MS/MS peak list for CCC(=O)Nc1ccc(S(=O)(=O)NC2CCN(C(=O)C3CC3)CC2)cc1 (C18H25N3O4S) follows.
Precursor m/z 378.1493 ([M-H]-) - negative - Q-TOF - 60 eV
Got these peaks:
> ion at 84.045, 3 [C4H6NO-]
> ion at 91.044, 6 [C6H5N-]
> ion at 92.052, 34 [C6H6N-]
> ion at 118.030, 50 [C7H4NO-]
> ion at 134.024, 13
> ion at 147.069, 100 [C9H9NO-]
> ion at 163.063, 5
CCS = 196.2
